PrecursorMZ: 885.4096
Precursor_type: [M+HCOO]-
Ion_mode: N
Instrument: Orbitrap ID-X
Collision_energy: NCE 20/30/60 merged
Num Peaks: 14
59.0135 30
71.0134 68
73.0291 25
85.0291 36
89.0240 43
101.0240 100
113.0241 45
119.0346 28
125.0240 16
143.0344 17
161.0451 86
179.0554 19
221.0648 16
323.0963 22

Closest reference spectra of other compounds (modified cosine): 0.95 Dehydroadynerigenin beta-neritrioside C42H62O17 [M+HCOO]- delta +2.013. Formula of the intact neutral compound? C42H64O17. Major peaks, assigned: 161.0451 C6H9O5-; 101.0240 C4H5O3-; 71.0134 C3H3O2-. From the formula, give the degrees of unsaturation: 11. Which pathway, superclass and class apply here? Terpenoids > Steroids. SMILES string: COC1CC(OC2CCC3(C)C(CCC45CCC(C6=CC(=O)OC6)C(C)(CCC43)C5=O)C2)OC(C)C1OC1OC(COC2OC(CO)C(O)C(O)C2O)C(O)C(O)C1O. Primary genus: Nerium.
